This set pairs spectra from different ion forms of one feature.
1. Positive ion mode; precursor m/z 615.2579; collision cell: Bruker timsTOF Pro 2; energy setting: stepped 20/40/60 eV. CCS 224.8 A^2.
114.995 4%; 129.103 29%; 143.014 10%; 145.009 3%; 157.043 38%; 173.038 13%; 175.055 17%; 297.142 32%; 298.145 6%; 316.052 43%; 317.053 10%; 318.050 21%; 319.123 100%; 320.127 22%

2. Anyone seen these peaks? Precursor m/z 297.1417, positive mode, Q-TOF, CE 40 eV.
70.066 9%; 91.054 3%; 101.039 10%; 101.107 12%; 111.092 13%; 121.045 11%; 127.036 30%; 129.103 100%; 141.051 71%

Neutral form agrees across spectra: 296.1343 from 615.2579 as [2M+Na]+; 296.1344 from 297.1417 as [M+H]+.
{"formula": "C15H18F2N2O2", "fragments": "from the [M+H]+ precursor, 141.051 C8H7F2+; 129.103 C6H13N2O+; 127.036 C7H5F2+; 111.092 C6H11N2+; 101.107 C5H13N2+", "smiles": "CN1CCC(N(C)C(=O)CCc2ccc(F)c(F)c2)C1=O"}
